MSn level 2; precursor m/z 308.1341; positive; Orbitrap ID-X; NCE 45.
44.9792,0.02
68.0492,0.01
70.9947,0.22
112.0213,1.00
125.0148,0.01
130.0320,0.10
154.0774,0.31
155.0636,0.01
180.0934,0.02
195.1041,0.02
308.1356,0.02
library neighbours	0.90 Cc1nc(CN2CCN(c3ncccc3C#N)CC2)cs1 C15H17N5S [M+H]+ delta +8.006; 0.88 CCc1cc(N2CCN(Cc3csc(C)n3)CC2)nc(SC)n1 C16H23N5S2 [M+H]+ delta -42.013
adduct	[M+H]+
candidate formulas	C12H21NO8 (+0.3 ppm), C14H18FN5S (+0.4 ppm), C15H24Cl2FN (-0.5 ppm), C10H21ClF3N3O2 (-2.0 ppm); 14 CHNOPSFCl formulas within 5 ppm
formula	C14H18FN5S
precursor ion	C14H19FN5S+
fragments	154.0774 C7H9FN3+; 112.0213 C5H6NS+
smiles	Cc1nc(CN2CCN(c3ncnc(C)c3F)CC2)cs1
